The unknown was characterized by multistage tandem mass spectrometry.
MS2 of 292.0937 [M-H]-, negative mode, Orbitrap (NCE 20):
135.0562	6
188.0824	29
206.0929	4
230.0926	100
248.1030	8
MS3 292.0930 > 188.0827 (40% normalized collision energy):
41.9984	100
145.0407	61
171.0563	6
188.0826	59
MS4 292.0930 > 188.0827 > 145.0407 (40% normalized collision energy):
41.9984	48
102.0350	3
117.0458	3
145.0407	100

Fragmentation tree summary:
C13H14N3O5- -(C3H4O4)-> C10H10N3O- -(C2H5N)-> C8H5N2O-
Best-fit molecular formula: C13H15N3O5. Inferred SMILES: C(N)(=O)c1ccccc1NC(=O)C(C)NC(=O)CC(=O)O. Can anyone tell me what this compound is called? 3-[[1-(2-carbamoylanilino)-1-oxopropan-2-yl]amino]-3-oxopropanoic acid.
